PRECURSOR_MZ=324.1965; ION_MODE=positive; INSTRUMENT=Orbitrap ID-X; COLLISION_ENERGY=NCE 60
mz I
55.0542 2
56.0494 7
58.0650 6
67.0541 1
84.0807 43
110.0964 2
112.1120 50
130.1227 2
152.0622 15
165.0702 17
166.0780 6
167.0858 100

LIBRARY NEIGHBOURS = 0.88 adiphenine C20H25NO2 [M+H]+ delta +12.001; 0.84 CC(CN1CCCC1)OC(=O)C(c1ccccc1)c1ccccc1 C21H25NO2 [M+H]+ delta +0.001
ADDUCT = [M+H]+
FORMULA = C21H25NO2
PRECURSOR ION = C21H26NO2+
FRAGMENTS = 167.0858 C13H11+; 166.0780 C13H10+; 165.0702 C13H9+; 112.1120 C7H14N+; 84.0807 C5H10N+; 58.0650 C3H8N+; 56.0494 C3H6N+
CLASS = Diphenylmethanes
SMILES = CCN1CCCC(OC(=O)C(c2ccccc2)c2ccccc2)C1
NAME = piperidolate
